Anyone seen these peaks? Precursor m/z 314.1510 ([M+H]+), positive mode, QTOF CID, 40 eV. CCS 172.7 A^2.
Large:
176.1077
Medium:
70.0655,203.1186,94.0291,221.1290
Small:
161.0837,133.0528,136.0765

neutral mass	313.1426
precursor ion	C17H20N3O3+
fragments	221.1290 C12H17N2O2+; 203.1186 C12H15N2O+; 176.1077 C11H14NO+; 94.0291 C5H4NO+; 70.0655 C4H8N+
formula	C17H19N3O3
rdbe	10
groups	amide, lactam, methoxy, benzene ring
smiles	COc1ccccc1N1CCCC(NC(=O)c2ccc[nH]2)C1=O
